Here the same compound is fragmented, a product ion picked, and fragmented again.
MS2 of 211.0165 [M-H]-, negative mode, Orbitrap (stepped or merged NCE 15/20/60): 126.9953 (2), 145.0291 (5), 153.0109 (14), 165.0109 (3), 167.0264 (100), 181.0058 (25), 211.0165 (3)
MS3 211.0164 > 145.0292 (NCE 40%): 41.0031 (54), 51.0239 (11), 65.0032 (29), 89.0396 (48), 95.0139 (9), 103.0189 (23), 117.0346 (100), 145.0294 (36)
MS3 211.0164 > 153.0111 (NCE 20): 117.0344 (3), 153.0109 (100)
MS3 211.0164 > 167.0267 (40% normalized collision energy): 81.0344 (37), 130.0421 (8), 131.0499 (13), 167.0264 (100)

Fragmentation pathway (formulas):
C10H8ClO3- -(CH3ClO)-> C9H5O2-
C10H8ClO3- -(C2H2O2)-> C8H6ClO-
C10H8ClO3- -(CO2)-> C9H8ClO-
Question: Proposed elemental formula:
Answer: C10H9ClO3
Question: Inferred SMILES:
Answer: C1(C(=O)O)CCOc2ccc(Cl)cc21
